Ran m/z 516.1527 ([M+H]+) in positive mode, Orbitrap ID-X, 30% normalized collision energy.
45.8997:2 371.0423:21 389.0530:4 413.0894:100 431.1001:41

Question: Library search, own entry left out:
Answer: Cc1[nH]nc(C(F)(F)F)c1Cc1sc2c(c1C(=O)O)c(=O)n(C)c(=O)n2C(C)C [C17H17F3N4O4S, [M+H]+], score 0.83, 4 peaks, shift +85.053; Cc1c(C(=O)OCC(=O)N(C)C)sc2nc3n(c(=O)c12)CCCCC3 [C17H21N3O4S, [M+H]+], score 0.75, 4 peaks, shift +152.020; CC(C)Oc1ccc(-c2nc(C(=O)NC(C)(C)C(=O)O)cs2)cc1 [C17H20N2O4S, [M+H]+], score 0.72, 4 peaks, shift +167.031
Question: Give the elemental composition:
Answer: C21H24F3N5O5S
Question: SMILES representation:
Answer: Cc1[nH]nc(C(F)(F)F)c1Cc1sc2c(c1C(=O)N1CC(C)(O)CO1)c(=O)n(C)c(=O)n2C(C)C
